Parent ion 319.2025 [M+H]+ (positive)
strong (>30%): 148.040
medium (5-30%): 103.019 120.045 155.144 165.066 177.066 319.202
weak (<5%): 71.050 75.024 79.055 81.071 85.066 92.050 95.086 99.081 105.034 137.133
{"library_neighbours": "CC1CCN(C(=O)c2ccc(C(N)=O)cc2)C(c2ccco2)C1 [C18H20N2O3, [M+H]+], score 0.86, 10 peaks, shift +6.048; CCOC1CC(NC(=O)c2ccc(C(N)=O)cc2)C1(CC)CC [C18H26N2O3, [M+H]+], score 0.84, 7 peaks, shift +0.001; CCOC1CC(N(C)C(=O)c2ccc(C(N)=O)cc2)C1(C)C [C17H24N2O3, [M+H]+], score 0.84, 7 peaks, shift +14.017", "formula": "C18H26N2O3", "fragments": "165.066 C8H9N2O2+; 148.040 C8H6NO2+; 103.019 C7H3O+", "smiles": "C1CCC(CNC(=O)c2ccc(C(N)=O)cc2)C(C(C)(C)C)O1", "instrument": "Bruker timsTOF Pro 2", "collision_energy": "20/40/60 eV combined", "ccs": "182.8"}
